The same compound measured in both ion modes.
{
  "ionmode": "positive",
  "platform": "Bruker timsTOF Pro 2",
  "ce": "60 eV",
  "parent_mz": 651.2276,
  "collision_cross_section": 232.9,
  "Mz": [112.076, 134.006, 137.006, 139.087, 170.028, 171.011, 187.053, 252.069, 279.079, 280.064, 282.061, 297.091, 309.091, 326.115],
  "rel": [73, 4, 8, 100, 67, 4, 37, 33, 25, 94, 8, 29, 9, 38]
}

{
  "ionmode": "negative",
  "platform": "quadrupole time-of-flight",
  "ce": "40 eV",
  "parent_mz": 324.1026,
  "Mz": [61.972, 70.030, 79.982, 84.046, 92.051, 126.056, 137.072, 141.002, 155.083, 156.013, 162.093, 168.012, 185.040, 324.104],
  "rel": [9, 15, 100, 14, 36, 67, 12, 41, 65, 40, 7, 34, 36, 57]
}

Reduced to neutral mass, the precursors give 325.1102 from 651.2276 as [2M+H]+; 325.1099 from 324.1026 as [M-H]-.
formula	C14H19N3O4S
fragments	from the [2M+H]+ precursor, 280.064 C13H14NO4S+; 187.053 C7H11N2O2S+; 170.028 C7H8NO2S+; 139.087 C7H11N2O+; 112.076 C6H10NO+
smiles	CC1(C(=O)NCc2ccccc2S(N)(=O)=O)CCC(=O)NC1
